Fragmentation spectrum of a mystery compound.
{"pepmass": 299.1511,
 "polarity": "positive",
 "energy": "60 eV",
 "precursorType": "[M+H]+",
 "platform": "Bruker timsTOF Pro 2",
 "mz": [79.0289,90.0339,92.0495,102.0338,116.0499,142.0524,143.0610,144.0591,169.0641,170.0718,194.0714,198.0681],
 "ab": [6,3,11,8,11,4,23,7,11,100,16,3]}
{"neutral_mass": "298.1430", "precursor_ion": "C16H19N4O2+", "formula": "C16H18N4O2", "rdbe": "10", "groups": "amide, aniline nitrogen, benzene ring, pyrimidine", "smiles": "CC1(CNC(=O)c2cccc(Nc3ncccn3)c2)COC1", "name": "N-[(3-methyloxetan-3-yl)methyl]-3-[(pyrimidin-2-yl)amino]benzamide"}
